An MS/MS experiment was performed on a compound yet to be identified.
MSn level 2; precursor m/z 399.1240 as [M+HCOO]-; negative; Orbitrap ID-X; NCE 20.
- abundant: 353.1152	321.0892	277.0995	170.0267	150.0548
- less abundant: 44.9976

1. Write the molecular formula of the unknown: C16H22N2O5S
2. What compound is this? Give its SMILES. COC(=O)C(CCSC)NC(=O)CNC(=O)c1ccc(OC)cc1
